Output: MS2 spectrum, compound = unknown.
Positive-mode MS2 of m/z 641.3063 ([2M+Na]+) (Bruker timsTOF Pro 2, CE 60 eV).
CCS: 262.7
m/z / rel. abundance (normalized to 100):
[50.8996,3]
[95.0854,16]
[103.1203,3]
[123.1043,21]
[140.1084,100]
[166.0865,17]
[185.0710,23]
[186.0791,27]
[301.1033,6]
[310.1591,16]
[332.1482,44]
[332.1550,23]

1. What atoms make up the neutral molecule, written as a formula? C17H19N5O
2. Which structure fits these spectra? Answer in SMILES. CCCn1cc(NC(=O)c2cc(C)n(-c3ccccc3)n2)cn1
